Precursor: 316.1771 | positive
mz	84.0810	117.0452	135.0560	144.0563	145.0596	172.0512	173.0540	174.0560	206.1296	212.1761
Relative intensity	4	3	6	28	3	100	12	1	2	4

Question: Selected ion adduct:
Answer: [M+H]+
Question: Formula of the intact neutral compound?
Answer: C16H21N5O2
Question: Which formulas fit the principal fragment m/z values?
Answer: 172.0512 C9H6N3O+; 144.0563 C8H6N3+; 135.0560 C7H7N2O+; 84.0810 C5H10N+
Question: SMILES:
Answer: CN(C)CC1CN(C(=O)c2ccc(-c3ncn[nH]3)cc2)CCO1
Question: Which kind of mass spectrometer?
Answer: Bruker timsTOF Pro 2
Question: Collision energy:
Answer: 40 eV
Question: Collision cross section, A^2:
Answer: 176.3
